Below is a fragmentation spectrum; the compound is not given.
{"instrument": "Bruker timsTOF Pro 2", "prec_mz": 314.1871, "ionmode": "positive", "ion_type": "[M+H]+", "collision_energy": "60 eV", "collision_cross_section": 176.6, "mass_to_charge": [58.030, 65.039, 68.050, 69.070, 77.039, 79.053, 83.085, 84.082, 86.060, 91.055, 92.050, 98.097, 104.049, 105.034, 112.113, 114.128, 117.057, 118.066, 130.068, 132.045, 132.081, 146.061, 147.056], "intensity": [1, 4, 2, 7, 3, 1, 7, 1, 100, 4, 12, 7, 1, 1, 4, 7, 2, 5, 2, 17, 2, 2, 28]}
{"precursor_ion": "C18H24N3O2+", "diagnostic_ions": "77.039 = phenyl", "formula": "C18H23N3O2", "groups": "amide, benzene ring", "name": "N-methyl-N-[1-(1-methylcyclopropyl)ethyl]-3-(4-oxo-1,4-dihydrocinnolin-1-yl)propanamide", "smiles": "CC(N(C)C(=O)CCn1ncc(=O)c2ccccc21)C1(C)CC1"}
